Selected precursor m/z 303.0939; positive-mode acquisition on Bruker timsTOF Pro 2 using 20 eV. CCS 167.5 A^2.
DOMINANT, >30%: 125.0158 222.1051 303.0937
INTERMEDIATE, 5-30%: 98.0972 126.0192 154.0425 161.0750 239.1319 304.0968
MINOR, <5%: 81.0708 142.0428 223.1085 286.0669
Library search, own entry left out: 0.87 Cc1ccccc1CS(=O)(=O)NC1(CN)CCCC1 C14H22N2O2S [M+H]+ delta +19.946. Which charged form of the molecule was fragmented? [M+H]+. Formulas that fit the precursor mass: C10H18Cl2F2N4 (-3.4 ppm), C13H19ClN2O2S (+3.5 ppm), C11H21ClFO4P (+5.4 ppm); 56 CHNOPSFCl formulas within 10 ppm. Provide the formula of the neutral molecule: C13H19ClN2O2S. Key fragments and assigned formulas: 161.0750 C6H13N2OS+, 125.0158 C7H6Cl+, 98.0972 C6H12N+, 81.0708 C6H9+. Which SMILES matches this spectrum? S(=O)(=O)(Cc1ccccc1Cl)NC1CCCC1CN.
